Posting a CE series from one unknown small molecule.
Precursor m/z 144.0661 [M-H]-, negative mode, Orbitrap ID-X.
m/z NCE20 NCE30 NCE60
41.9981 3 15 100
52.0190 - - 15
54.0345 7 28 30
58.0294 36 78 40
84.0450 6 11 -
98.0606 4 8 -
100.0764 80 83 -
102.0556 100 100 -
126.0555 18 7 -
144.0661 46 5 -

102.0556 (C4H8NO2-) dominates at low energy and 41.9981 (CNO-) at high energy.
FRAGMENTS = 126.0555 C6H8NO2-; 102.0556 C4H8NO2-; 100.0764 C5H10NO-; 84.0450 C4H6NO-; 58.0294 C2H4NO-; 54.0345 C3H4N-; 52.0190 C3H2N-; 41.9981 CNO-
FORMULA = C6H11NO3
NP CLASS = Fatty acids / Fatty Acids and Conjugates
NAME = 4-Acetamidobutyric acid
SMILES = CC(=O)NCCCC(=O)O
REPORTED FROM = Homo sapiens
